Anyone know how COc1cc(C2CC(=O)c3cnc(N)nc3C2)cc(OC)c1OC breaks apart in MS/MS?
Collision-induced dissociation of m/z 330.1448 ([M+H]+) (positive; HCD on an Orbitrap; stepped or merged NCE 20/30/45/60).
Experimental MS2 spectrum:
ABUNDANT: m/z 330.1447 [C17H20N3O4+], 162.0662 [C8H8N3O+], 136.0504 [C6H6N3O+]
LESS ABUNDANT: m/z 221.0810 [C12H13O4+], 135.0551 [C7H7N2O+], 134.0712 [C7H8N3+], 110.0711 [C5H8N3+], 108.0554 [C5H6N3+]
